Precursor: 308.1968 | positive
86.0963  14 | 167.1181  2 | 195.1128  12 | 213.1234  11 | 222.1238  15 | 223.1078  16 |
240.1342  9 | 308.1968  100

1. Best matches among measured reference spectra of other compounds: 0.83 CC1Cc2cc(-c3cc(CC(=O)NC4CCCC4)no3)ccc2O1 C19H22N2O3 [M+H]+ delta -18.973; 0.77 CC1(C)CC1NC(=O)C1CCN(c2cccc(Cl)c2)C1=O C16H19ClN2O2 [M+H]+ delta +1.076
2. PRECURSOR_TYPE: [M+H]+
3. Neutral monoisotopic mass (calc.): 307.1896
4. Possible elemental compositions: C16H25N3O3 (-0.2 ppm), C11H26ClN7O (+2.6 ppm), C13H26FN3O4 (-3.9 ppm), C9H22FN9O2 (+4.8 ppm); 7 CHNOPSFCl formulas within 5 ppm
5. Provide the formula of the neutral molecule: C16H25N3O3
6. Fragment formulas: 240.1342 C11H18N3O3+; 223.1078 C11H15N2O3+; 222.1238 C11H16N3O2+; 195.1128 C10H15N2O2+; 86.0963 C5H12N+
7. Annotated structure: CC1CCCCC12NC(=O)N(CC(=O)NC1CCCC1)C2=O
8. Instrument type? Orbitrap ID-X
9. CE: 20% (normalized)
